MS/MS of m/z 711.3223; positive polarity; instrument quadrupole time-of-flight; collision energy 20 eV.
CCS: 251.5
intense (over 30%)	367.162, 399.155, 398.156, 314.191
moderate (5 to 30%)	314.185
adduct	[2M+Na]+
neutral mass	344.1660
formula	C15H22F2N4O3
precursor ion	C30H44F4N8NaO6+
